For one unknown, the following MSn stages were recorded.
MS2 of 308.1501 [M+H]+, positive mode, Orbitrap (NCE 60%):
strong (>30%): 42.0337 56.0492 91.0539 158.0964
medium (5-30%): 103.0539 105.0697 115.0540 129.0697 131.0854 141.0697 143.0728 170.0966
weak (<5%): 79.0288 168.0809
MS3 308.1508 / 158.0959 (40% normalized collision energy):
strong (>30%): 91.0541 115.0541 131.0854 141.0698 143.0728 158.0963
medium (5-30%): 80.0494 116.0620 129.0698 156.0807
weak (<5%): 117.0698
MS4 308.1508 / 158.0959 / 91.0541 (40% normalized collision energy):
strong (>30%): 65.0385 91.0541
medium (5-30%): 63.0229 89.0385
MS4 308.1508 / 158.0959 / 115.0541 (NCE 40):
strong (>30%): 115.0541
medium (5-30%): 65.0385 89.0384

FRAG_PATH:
C17H18N5O+, minus C6H6N4O gives C11H12N+, minus C4H5N gives C7H7+
C17H18N5O+, minus C6H6N4O gives C11H12N+, minus C2H5N gives C9H7+
Formula: C17H17N5O
Smiles: c1ccc(C2(c3nc(-c4ccncn4)no3)CCNCC2)cc1
